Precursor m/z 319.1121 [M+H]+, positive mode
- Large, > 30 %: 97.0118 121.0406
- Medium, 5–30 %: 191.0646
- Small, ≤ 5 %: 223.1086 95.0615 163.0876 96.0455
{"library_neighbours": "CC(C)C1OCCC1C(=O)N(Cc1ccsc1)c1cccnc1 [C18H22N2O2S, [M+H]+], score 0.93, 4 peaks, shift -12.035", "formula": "C16H18N2O3S", "groups": "amide, pyridine, thiophene", "smiles": "O1CCOC(C)C1C(=O)N(Cc1ccsc1)c1cccnc1", "instrument": "Bruker timsTOF Pro 2", "collision_energy": "40 eV", "ccs": "175.3"}
